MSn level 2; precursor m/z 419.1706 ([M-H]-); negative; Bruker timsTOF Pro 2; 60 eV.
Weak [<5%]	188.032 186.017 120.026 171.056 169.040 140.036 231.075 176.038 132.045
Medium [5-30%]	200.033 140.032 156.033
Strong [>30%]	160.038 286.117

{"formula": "C21H23F3N4O2", "smiles": "C(=O)(CN1CCN(C(=O)NCc2ccccc2)CC1)Nc1ccccc1C(F)(F)F"}
